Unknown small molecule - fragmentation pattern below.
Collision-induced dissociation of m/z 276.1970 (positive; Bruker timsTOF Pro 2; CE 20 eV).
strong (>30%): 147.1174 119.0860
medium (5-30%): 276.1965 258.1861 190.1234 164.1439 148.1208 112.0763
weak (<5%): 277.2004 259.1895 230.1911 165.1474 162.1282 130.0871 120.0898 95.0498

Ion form [M+H]+; neutral M computed as 276.1970 - 1.0073 = 275.1897.
Q: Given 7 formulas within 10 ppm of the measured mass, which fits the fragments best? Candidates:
C17H25NO2 +4.3 ppm, 93%
C12H23F2N5 -8.8 ppm, 8%
C10H22FN7O +9.9 ppm, 64%
Peak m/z 230.1911 is consistent with C16H24N+, a subformula of C17H25NO2 but not of C10H22FN7O.
C17H25NO2 (+4.3 ppm, RDBE 6) gives the best fit to the product ions.
Interpreting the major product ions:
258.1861 C17H24NO+, loss of water (H2O)
230.1911 C16H24N+, loss of CH2O2
190.1234 C12H16NO+, loss of C5H10O
164.1439 C11H18N+, loss of C6H8O2
147.1174 C11H15+, loss of C6H11NO2
119.0860 C9H11+, loss of C8H15NO2
112.0763 C6H10NO+, loss of C11H16O
95.0498 C6H7O+, loss of C11H19NO
Here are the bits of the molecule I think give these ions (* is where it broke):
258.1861 *C1(C(=O)NC(C)Cc2cc(C)cc(C)c2)CCCC1
190.1234 *C(=O)NC(C)Cc1cc(C)cc(C)c1
164.1439 *NC(C)Cc1cc(C)cc(C)c1
147.1174 *C(C)Cc1cc(C)cc(C)c1
Structure: Cc1cc(C)cc(CC(C)NC(=O)C2(O)CCCC2)c1 (C17H25NO2).
